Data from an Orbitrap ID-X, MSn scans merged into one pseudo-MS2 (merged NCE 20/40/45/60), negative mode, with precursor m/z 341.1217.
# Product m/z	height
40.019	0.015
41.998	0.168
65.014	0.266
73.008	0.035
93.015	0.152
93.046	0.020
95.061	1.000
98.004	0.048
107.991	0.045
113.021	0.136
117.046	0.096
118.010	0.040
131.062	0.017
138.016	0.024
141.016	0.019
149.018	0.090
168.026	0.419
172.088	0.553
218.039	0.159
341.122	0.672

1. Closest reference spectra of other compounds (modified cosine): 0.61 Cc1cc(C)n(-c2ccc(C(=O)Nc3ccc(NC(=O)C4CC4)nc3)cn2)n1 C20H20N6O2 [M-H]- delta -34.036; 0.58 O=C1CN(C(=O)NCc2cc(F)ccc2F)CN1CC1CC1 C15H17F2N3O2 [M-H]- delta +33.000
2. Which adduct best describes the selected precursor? [M-H]-
3. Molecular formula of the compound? C18H16F2N4O
4. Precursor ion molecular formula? C18H15F2N4O-
5. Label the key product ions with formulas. 172.088 C10H10N3-, 168.026 C8H4F2NO-, 95.061 C5H7N2-
6. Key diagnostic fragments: 41.998 = cyanate
7. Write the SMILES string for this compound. Cc1cc(C)n(-c2ccc(C(=O)NCc3cc(F)cc(F)c3)cn2)n1
8. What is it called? N-[(3,5-DIFLUOROPHENYL)METHYL]-6-(3,5-DIMETHYL-1H-PYRAZOL-1-YL)PYRIDINE-3-CARBOXAMIDE
